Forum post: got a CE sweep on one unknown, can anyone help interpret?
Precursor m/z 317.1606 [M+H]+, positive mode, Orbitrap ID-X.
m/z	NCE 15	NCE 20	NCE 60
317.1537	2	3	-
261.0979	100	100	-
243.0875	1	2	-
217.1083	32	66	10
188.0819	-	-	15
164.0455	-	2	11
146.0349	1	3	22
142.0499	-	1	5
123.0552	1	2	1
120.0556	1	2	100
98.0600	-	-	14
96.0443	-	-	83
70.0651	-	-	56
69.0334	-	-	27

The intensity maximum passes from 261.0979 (C12H13N4O3+) at low energy to 120.0556 (C6H6N3+) at high energy.
{"fragments": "261.0979 C12H13N4O3+; 217.1083 C11H13N4O+; 188.0819 C10H10N3O+; 164.0455 C7H6N3O2+; 146.0349 C7H4N3O+; 120.0556 C6H6N3+; 98.0600 C5H8NO+; 96.0443 C5H6NO+", "formula": "C16H20N4O3", "smiles": "n1oc(C2CCN(C(=O)OC(C)(C)C)C2)nc1-c1ccccn1", "name": "tert-butyl 3-[3-(pyridin-2-yl)-1,2,4-oxadiazol-5-yl]pyrrolidine-1-carboxylate"}
